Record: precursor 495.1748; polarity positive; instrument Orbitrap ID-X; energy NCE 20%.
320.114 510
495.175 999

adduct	[M+H]+
candidate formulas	C25H21F3N6O2 (-0.6 ppm), C38H22O (+0.9 ppm), C29H31ClO3S (-1.5 ppm), C22H23ClN10O2 (-3.8 ppm); 186 CHNOPSFCl formulas within 5 ppm
formula	C25H21F3N6O2
fragments	320.114 C17H14N5O2+
groups	amide, methoxy, benzene ring, pyrazole, trifluoromethyl
smiles	COc1ccc(-c2cc3c4nnc(CCC(=O)NCc5ccccc5C(F)(F)F)n4ccn3n2)cc1
